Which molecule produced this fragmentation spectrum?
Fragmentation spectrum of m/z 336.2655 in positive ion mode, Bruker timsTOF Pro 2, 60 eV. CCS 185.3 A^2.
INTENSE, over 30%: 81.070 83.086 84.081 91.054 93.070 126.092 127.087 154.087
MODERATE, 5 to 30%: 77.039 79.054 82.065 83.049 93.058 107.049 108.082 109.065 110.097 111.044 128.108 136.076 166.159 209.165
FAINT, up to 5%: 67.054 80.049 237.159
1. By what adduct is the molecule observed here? [M+H]+
2. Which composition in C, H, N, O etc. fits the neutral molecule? C19H33N3O2
3. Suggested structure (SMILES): O=C(NC1CCN(C2CCCCC2)CC1)N1CCC2CCC(O)C21
